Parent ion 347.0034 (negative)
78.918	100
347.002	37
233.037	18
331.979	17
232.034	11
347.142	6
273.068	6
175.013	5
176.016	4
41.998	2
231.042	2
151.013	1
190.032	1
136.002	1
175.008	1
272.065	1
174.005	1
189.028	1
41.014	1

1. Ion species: [M-H]-
2. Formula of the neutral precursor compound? C15H13BrN2O3
3. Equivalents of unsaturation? 10
4. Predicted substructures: phenol, methoxy, nitrile, benzene ring, furan, aryl bromide
5. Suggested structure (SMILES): COc1cc(C=Nc2oc(C)c(C)c2C#N)cc(Br)c1O
6. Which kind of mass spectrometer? Orbitrap ID-X, MSn scans merged into one pseudo-MS2
7. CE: stepped or merged NCE 20/30/40/60
